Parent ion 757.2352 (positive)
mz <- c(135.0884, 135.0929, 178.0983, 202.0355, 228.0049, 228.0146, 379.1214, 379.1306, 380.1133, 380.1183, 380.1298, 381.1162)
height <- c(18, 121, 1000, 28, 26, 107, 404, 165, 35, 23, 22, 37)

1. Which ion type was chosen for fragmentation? [2M+H]+
2. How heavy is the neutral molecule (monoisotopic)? 378.1150
3. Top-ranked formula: C20H18N4O2S
4. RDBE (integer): 14
5. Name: 2-{5-[4-(1H-imidazol-4-yl)piperidine-1-carbonyl]furan-2-yl}-1,3-benzothiazole
6. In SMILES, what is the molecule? O=C(c1ccc(-c2nc3ccccc3s2)o1)N1CCC(c2c[nH]cn2)CC1
7. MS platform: Bruker timsTOF Pro 2
8. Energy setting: 60 eV
9. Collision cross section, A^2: 267.0
